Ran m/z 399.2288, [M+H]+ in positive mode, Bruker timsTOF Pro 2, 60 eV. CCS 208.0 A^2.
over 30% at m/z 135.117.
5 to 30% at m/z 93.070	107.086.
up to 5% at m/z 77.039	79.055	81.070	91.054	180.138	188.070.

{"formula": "C23H30N2O4", "smiles": "c1(NC(=O)CCNC(=O)C23CC4CC(CC(C4)C2)C3)cc(C(=O)OC)ccc1C"}
